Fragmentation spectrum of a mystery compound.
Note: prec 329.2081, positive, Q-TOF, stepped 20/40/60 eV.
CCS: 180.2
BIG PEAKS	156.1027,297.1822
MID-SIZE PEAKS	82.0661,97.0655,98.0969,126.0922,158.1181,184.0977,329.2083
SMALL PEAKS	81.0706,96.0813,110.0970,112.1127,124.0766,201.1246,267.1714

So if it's [M+H]+, the molecule itself is 329.2081 - 1.0073 = 328.2008 Da.
25 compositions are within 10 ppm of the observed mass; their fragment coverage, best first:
C16H28N2O5 +3.1 ppm, 98%
C14H30F2N2O2S +3.7 ppm, 61%
C17H29FN2OS +7.2 ppm, 60%
C9H28N8O3S +1.0 ppm, 56%
C10H29N6O4P +6.2 ppm, 56%
Formula C16H28N2O5 matches the most product ion signal (+3.1 ppm, 4 rings plus double bonds).
The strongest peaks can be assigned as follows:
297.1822 C15H25N2O4+, loss of methanol (CH4O)
184.0977 C9H14NO3+, loss of C7H15NO2
158.1181 C8H16NO2+, loss of C8H13NO3
156.1027 C8H14NO2+, loss of C8H15NO3
98.0969 C6H12N+, loss of C10H17NO5
97.0655 C6H9O+, loss of C10H20N2O4
82.0661 C5H8N+, loss of C11H21NO5
Cleavage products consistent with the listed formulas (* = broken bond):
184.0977 *C(=O)N1CC(C)C(C)(C(=O)OC)C1
158.1181 *N1CC(C)C(C)(C(=O)OC)C1
156.1027 *N1CC(C)C(C)(C(=O)OC)C1
98.0969 *N1CC(C)C(*)(C)C1
Identified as methyl (3S,4S)-1-{[(4-methoxyoxan-4-yl)methyl]carbamoyl}-3,4-dimethylpyrrolidine-3-carboxylate (C16H28N2O5); SMILES: O=C(OC)C1(C)CN(C(=O)NCC2(OC)CCOCC2)CC1C
